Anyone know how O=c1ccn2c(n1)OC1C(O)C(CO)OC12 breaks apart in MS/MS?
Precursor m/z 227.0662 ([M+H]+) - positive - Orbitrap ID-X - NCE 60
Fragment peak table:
55.0177 [10] [C3H3O+] / 68.0129 [61] /
69.0333 [16] [C4H5O+] / 70.0285 [20] /
80.0493 [74] / 92.0493 [11] /
94.0285 [36] / 96.0078 [18] [C4H2NO2+] /
108.0442 [100] / 110.0236 [12] /
113.0344 [12] [C4H5N2O2+] / 136.0392 [75] [C7H6NO2+]
